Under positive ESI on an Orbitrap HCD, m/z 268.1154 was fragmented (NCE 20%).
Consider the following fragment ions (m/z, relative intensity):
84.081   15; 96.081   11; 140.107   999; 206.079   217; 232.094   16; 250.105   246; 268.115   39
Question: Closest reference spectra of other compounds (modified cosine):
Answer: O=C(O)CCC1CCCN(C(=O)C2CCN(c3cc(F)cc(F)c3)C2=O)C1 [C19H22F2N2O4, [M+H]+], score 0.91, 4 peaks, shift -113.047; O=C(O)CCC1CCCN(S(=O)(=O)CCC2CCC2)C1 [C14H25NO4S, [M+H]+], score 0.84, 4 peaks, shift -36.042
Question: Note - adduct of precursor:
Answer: [M+H]+
Question: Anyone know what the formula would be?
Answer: C11H16F3NO3
Question: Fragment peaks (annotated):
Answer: 250.105 C11H15F3NO2+; 206.079 C9H11F3NO+; 140.107 C8H14NO+
Question: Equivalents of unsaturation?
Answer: 3
Question: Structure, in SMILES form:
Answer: O=C(O)CCC1CCCN(C(=O)CC(F)(F)F)C1
